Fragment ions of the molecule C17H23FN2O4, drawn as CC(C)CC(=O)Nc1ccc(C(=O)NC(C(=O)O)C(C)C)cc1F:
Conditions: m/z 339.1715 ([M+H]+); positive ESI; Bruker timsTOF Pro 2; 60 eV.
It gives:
Mid-size peaks [5-30%]: [83.030, 90.035]
Big peaks [30-100%]: [110.041 [C6H5FN+], 138.036 [C7H5FNO+]]
